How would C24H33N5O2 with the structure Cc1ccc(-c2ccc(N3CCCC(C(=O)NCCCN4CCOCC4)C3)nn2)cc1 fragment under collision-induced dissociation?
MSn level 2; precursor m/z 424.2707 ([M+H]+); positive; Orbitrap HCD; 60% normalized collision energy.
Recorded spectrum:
     mass abundance annotation
  42.0339         3    C2H4N+
  53.0386         4     C4H5+
  67.0541         9     C5H7+
  94.0651        14    C6H8N+
 100.0757         7  C5H10NO+
 124.0757        19  C7H10NO+
 126.0913         6  C7H12NO+
 128.1070         9  C7H14NO+
 152.1070        17  C9H14NO+
 187.0868        39
 224.1186         5 C14H14N3+
 252.1498        21 C16H18N3+
 262.1343         6 C17H16N3+
 279.1609         3 C17H19N4+
 280.1448       100 C17H18N3O+
 337.2026         3 C20H25N4O+
